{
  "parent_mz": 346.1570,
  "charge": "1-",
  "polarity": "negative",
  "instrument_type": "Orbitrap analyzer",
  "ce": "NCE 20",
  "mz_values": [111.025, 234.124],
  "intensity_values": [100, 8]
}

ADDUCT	[M-H]-
CANDIDATE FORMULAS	C18H22FN3O3 (-0.7 ppm), C10H26FN5O5S (+1.2 ppm), C14H26F4NO2P (+1.6 ppm), C19H26NO3P (-2.2 ppm), C20H26ClNO2 (-2.7 ppm); 24 CHNOPSFCl formulas within 5 ppm
FORMULA	C18H22FN3O3
SMILES	O=C(CCOc1ccccc1F)NC1CC(Cn2ccnc2)CC1O
NAME	rac-3-(2-fluorophenoxy)-N-[(1R,2R)-2-hydroxy-4-[(1H-imidazol-1-yl)methyl]cyclopentyl]propanamide
